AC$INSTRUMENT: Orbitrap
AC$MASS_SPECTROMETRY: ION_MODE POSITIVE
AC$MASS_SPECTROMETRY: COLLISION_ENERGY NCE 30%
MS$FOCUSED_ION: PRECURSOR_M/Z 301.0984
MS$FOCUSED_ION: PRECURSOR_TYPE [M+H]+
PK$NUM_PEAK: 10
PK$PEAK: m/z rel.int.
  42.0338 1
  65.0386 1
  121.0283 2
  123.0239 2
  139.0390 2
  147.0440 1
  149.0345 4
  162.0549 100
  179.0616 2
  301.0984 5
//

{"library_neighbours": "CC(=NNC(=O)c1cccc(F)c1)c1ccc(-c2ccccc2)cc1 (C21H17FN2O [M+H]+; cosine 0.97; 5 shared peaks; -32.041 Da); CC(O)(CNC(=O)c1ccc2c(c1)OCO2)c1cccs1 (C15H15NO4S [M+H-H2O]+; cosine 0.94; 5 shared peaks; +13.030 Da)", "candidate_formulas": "C16H13FN2O3 (+0.3 ppm), C13H18Cl2N4 (+0.9 ppm), C12H12N8S (+1.9 ppm), C10H19Cl2FN4O (-2.9 ppm); 25 CHNOPSFCl formulas within 5 ppm", "formula": "C16H13FN2O3", "groups": "amide, benzene ring, aryl fluoride", "smiles": "CC(=NNC(=O)c1cccc(F)c1)c1ccc2c(c1)OCO2"}
